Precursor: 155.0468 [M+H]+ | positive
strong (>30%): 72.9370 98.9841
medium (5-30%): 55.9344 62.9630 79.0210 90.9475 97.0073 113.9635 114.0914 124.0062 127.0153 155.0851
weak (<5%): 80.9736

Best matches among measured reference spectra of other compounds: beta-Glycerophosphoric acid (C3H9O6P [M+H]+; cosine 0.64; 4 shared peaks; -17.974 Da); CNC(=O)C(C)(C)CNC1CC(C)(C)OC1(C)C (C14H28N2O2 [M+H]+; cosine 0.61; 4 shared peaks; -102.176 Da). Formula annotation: C4H11O4P. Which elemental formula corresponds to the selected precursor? C4H12O4P+. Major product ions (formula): 127.0153 C2H8O4P+; 98.9841 H4O4P+; 80.9736 H2O3P+; 62.9630 O2P+. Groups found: phosphate. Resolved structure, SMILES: C(C)OP(=O)(O)OCC. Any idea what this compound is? diethyl hydrogen phosphate. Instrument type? Orbitrap ID-X, MSn scans merged into one pseudo-MS2. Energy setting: NCE 15/20/40/60 merged.
